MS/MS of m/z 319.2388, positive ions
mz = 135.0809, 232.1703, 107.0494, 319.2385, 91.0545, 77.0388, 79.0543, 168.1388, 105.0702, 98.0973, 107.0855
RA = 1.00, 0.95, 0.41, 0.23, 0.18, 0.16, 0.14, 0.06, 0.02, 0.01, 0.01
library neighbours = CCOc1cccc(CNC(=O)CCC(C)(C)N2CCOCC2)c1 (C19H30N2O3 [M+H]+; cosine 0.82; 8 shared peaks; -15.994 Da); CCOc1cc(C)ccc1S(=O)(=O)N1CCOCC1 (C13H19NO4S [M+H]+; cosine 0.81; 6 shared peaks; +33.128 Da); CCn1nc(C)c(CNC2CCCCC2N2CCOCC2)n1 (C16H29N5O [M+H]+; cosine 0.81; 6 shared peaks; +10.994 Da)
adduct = [M+H]+
formula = C19H30N2O2
diagnostic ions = 91.0545 = benzyl/tropylium; 77.0388 = phenyl
smiles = CCCNC(=O)C1(NCc2cccc(OCC)c2)CCCCC1
name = 1-{[(3-ethoxyphenyl)methyl]amino}-N-propylcyclohexane-1-carboxamide
instrument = Bruker timsTOF Pro 2
collision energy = stepped 20/40/60 eV
ccs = 187.5
